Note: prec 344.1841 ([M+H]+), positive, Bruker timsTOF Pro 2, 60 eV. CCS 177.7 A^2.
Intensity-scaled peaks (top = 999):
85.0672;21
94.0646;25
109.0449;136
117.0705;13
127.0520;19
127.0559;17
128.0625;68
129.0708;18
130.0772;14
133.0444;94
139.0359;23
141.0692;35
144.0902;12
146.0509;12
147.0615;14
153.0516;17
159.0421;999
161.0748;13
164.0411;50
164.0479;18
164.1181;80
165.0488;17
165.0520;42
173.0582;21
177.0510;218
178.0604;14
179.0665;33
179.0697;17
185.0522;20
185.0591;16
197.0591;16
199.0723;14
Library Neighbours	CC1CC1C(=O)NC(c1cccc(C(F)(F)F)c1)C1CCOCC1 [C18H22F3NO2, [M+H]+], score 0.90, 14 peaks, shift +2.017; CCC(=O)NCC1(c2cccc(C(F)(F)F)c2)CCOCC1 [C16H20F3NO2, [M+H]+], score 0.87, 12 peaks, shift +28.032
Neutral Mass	343.1759
Formula	C18H24F3NO2
Precursor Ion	C18H25F3NO2+
Fragments	177.0510 C11H7F2+; 164.1181 C11H16O+; 159.0421 C8H6F3+; 141.0692 C11H9+; 109.0449 C7H6F+
Smiles	CC(C)(C)C(=O)NCC1(c2cccc(C(F)(F)F)c2)CCOCC1
